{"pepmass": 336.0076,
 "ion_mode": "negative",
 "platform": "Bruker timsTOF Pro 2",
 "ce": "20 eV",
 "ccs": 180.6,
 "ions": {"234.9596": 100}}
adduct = [M-H]-
formula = C13H11ClF3NO2S
groups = amide; alcohol; benzene ring; thiophene; trifluoromethyl; aryl chloride
smiles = C(O)CCNC(=O)c1sc2cc(C(F)(F)F)ccc2c1Cl
